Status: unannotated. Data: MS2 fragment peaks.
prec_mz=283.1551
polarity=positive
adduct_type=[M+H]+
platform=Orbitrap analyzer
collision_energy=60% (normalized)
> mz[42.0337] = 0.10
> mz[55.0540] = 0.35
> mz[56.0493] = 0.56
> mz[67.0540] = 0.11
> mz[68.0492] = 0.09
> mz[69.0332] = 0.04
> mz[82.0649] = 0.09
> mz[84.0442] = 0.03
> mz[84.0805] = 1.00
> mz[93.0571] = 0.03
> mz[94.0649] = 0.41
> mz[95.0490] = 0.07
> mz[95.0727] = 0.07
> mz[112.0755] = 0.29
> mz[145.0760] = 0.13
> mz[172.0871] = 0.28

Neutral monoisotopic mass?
282.1481
Ion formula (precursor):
C16H19N4O+
Which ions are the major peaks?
94.0649 C6H8N+, 84.0805 C5H10N+, 56.0493 C3H6N+
Fragment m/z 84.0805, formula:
C5H10N+
Name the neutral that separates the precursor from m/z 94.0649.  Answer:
C10H11N3O
Class-specific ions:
84.0805 = tetrahydropyridinium (piperidine type)
Which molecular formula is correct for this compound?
C16H18N4O
Unsaturation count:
10
Functional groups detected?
amide; secondary amine; benzene ring; piperidine; pyrimidine
Compound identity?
N-(2-phenylpyrimidin-5-yl)piperidine-4-carboxamide
Structure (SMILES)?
O=C(Nc1cnc(-c2ccccc2)nc1)C1CCNCC1
